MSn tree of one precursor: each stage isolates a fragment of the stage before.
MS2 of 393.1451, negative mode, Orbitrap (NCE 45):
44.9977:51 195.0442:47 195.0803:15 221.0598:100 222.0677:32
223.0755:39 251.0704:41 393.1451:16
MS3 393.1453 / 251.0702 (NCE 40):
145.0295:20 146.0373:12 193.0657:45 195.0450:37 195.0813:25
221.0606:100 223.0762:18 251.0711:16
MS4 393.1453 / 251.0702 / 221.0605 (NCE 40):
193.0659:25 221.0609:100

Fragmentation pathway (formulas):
C22H21N2O5-, minus C6H10N2O2 gives C16H11O3-, minus CH2O gives C15H9O2-
- What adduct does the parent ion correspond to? [M-H]-
- MolecularFormula: C22H22N2O5
- Inferred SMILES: CN(C)CCN1C(=O)C(=O)C(=C(O)c2ccccc2)C1c1ccc2c(c1)OCO2
